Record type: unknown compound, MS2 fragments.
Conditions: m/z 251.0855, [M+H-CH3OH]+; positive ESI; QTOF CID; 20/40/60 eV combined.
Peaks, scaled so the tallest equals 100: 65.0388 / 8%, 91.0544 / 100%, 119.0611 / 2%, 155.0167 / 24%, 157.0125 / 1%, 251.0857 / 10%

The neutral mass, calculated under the [M+H-CH3OH]+ assumption, is 251.0855 + 31.0189 = 282.1044 Da.
Taking C13H18N2O3S from the 30 candidates at 10 ppm (+2.2 ppm error, RDBE 6).
MS2 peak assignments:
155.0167 C7H7O2S+, loss of C5H8N2
91.0544 C7H7+, loss of C5H8N2O2S
Which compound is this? N-(2-cyanoethyl)-N-(2-methoxyethyl)-4-methylbenzene-1-sulfonamide, C13H18N2O3S, SMILES S(=O)(=O)(c1ccc(C)cc1)N(CCC#N)CCOC.
